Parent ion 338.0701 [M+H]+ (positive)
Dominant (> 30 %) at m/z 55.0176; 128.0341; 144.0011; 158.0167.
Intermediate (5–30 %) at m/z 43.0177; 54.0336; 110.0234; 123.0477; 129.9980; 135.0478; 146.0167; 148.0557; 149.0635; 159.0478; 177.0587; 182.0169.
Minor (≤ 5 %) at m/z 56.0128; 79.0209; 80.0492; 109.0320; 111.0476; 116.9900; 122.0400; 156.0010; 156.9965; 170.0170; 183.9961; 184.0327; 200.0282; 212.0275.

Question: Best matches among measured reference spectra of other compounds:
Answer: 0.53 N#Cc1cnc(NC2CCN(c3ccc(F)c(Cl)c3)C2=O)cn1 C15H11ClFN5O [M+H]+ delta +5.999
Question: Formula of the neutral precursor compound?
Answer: C15H13ClFN3O3
Question: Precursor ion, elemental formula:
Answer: C15H14ClFN3O3+
Question: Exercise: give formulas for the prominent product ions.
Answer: 158.0167 C7H6ClFN+, 144.0011 C6H4ClFN+, 55.0176 C3H3O+
Question: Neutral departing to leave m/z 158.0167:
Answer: C8H8N2O3
Question: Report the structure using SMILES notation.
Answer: Cc1cc(C(=O)N2CC(C(=O)Nc3ccc(F)c(Cl)c3)C2)no1
Question: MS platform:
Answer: Orbitrap ID-X
Question: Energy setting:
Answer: 60% (normalized)
